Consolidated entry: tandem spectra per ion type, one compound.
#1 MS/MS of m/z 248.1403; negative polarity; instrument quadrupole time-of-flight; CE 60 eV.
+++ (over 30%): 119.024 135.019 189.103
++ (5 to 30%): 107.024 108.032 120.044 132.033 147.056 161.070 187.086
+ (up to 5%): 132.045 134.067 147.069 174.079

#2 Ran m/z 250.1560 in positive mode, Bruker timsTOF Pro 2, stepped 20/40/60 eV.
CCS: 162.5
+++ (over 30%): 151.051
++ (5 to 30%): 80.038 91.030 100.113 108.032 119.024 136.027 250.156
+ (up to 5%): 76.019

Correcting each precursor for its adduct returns 249.1476 from 248.1403 as [M-H]-, 249.1487 from 250.1560 as [M+H]+.
formula: C13H19N3O2
fragments: from the [M-H]- precursor, 189.103 C11H13N2O-, 147.056 C8H7N2O-, 135.019 C6H3N2O2-, 119.024 C6H3N2O-, 108.032 C5H4N2O-
smiles: COc1ccc(NC(=O)N2CCCC(C)C2)cn1
